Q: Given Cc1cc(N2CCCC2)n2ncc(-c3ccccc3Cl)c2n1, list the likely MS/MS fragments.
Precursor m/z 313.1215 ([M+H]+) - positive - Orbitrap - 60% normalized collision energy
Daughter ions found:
- 70.065/23
- 96.080/25
- 134.071/23
- 182.084/30
- 207.079/15
- 208.087/48
- 209.094/37
- 222.102/46
- 223.110/100
- 235.098/71
- 244.063/22
- 247.097/17
- 248.105/18
- 249.113/62
- 250.122/55
- 251.141/100
- 277.144/82
- 278.152/33
- 286.110/21
- 313.121/21
